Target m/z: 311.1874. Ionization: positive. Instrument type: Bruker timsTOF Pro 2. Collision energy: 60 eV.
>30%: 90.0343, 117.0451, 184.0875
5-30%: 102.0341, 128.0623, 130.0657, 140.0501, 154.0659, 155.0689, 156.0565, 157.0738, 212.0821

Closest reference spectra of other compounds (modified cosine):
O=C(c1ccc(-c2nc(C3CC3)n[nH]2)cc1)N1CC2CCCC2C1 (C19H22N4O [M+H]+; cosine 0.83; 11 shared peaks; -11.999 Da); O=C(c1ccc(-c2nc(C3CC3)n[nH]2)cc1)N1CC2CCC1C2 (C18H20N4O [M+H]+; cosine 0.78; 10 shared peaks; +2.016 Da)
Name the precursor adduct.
[M+H]+
Candidate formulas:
C15H31FOS2 (+0.3 ppm), C15H23FN4O2 (-1.2 ppm), C18H22N4O (+2.5 ppm), C12H24F2N4O3 (-4.9 ppm), C12H27ClN4O3 (+9.5 ppm); 23 CHNOPSFCl formulas within 10 ppm
Neutral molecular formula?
C18H22N4O
Which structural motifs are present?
amide; benzene ring
Molecular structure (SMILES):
O=C(c1ccc(-c2nc(C3CC3)n[nH]2)cc1)N1CCCCCC1
